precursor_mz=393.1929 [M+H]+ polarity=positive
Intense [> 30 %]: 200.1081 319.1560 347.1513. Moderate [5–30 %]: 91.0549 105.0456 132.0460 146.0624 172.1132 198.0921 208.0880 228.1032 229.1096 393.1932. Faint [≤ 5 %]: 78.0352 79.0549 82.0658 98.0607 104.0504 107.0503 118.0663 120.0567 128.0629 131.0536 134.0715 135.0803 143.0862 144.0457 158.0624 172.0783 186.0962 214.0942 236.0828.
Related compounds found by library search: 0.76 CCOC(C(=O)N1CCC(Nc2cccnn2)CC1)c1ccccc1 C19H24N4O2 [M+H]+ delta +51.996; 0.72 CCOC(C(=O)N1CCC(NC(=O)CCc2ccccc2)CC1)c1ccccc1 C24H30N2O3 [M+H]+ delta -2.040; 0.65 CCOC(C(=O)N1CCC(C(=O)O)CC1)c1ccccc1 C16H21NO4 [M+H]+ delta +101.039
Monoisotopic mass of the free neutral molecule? 392.1848
Suggest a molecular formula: C22H24N4O3
Give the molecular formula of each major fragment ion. 347.1513 C20H19N4O2+, 319.1560 C19H19N4O+, 200.1081 C13H14NO+, 172.1132 C12H14N+, 91.0549 C7H7+
Which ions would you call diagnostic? 91.0549 = benzyl/tropylium
Total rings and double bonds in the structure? 13
Structure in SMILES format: CCOC(C(=O)N1CCC(c2nc(-c3ccccn3)no2)CC1)c1ccccc1
Instrument: Bruker timsTOF Pro 2
Which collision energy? stepped 20/40/60 eV
CCS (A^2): 184.4
